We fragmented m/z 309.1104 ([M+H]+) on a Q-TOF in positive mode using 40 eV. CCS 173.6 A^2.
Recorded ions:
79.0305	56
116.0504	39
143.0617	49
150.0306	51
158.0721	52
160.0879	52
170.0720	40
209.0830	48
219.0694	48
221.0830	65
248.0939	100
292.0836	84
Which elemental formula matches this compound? C15H12N6O2
Which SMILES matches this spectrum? NC(=O)c1nccnc1C(=O)Nc1cnn(-c2ccccc2)c1
